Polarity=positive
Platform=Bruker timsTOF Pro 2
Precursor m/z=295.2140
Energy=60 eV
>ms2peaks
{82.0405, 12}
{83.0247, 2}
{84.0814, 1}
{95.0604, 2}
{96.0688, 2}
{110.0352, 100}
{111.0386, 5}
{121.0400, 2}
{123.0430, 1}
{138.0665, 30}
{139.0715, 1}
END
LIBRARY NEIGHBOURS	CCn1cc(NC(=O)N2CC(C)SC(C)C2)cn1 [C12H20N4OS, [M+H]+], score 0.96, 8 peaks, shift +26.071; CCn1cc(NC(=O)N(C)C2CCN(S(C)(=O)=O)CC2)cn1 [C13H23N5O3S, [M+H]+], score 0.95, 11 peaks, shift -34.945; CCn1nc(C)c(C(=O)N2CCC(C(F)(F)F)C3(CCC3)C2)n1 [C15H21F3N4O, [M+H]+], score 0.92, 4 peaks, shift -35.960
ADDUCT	[M+H]+
NEUTRAL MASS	294.2056
FORMULA	C15H26N4O2
SMILES	C(C)n1cc(NC(=O)N2CCC(OCC(C)C)CC2)cn1
NAME	N-(1-ethyl-1H-pyrazol-4-yl)-4-(2-methylpropoxy)piperidine-1-carboxamide
